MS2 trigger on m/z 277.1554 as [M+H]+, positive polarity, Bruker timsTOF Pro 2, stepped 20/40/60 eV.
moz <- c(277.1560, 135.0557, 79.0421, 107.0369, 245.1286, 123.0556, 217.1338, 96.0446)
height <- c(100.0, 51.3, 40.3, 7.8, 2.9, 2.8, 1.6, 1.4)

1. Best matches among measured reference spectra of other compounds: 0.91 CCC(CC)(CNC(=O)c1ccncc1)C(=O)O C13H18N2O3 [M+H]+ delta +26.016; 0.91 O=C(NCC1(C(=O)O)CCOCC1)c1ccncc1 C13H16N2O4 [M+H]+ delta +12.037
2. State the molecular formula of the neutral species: C15H20N2O3
3. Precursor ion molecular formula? C15H21N2O3+
4. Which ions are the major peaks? 135.0557 C7H7N2O+; 107.0369 C6H5NO+; 79.0421 C5H5N+
5. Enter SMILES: O=C(NCC1(C(=O)OC)CCCCC1)c1ccncc1
